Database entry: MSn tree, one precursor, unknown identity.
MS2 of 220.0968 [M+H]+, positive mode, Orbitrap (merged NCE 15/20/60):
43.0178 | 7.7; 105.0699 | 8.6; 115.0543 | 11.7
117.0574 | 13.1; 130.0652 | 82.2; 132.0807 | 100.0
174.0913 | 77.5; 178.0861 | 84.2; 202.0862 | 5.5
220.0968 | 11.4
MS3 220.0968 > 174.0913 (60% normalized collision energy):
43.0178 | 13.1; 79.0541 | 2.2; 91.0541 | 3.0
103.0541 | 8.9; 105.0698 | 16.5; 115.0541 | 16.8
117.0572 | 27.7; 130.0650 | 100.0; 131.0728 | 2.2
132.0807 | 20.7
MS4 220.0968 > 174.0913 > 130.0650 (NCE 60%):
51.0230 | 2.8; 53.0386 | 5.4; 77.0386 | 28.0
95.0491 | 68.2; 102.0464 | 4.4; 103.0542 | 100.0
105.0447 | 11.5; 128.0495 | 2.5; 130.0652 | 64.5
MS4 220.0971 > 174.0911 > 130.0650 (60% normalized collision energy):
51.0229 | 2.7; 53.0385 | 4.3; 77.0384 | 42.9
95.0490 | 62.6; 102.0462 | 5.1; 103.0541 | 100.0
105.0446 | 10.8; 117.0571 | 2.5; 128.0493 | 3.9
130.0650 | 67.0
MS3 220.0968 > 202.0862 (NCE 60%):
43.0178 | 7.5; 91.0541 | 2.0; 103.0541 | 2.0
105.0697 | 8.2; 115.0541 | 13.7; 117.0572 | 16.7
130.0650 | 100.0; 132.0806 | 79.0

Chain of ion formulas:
C12H14NO3+ -(CH2O2)-> C11H12NO+ -(C2H4O)-> C9H8N+
C12H14NO3+ -(CH2O2)-> C11H12NO+ -(C2H4O)-> C9H8N+
C12H14NO3+ -(H2O)-> C12H12NO2+
Molecular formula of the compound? C12H13NO3
Proposed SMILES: CC(=O)N1Cc2ccccc2CC1C(=O)O
